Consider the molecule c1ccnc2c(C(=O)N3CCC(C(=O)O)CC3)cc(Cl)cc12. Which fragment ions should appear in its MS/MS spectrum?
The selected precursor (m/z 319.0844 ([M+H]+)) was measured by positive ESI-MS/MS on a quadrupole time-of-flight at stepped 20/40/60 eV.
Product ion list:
质荷比	相对强度
190.006	999
319.085	596
162.011	488
127.042	139
126.035	57
99.024	25
154.040	20
CCS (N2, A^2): 169.9
